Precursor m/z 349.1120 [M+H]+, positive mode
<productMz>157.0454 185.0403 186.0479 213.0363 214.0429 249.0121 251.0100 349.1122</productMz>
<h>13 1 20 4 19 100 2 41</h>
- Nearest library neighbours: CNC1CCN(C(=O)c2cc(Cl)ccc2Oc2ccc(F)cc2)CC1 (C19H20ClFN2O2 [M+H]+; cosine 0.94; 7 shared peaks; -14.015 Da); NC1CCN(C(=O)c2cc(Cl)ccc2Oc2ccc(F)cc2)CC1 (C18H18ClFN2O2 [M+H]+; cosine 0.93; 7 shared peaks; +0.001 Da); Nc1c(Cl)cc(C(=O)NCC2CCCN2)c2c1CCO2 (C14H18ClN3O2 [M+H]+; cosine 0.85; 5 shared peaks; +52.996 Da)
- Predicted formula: C18H18ClFN2O2
- Precursor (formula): C18H19ClFN2O2+
- What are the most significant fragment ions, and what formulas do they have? 249.0121 C13H7ClFO2+; 213.0363 C13H6FO2+; 157.0454 C11H6F+
- double_bond_equivalents: 10
- Assigned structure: NCC1CCN(C(=O)c2cc(Cl)ccc2Oc2ccc(F)cc2)C1
- MS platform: Bruker timsTOF Pro 2
- Energy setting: stepped 20/40/60 eV
- Collision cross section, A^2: 181.2
